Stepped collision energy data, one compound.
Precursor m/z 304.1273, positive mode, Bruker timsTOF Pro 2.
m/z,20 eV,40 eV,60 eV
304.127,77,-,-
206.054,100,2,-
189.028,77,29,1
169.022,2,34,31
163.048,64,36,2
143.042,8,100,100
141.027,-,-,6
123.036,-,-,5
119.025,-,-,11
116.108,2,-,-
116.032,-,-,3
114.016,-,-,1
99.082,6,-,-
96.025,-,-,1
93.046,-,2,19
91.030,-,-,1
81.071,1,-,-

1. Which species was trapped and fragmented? [M+H]+
2. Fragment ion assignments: 206.054 C7H7F3N3O+, 189.028 C7H4F3N2O+, 163.048 C6H6F3N2+
3. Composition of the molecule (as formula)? C13H16F3N3O2
4. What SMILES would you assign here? CC1(NC(=O)Nc2ccc(C(F)(F)F)nc2)CCOCC1
